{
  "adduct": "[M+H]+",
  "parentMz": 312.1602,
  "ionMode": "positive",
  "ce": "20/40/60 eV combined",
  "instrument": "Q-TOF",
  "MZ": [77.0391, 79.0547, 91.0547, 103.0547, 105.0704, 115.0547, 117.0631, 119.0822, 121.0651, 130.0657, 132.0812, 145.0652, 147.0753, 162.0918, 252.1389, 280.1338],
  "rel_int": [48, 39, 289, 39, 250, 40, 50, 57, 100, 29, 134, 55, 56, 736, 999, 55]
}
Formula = C19H21NO3
Smiles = COC(C(=O)N1CCOc2ccc(C)cc2C1)c1ccccc1
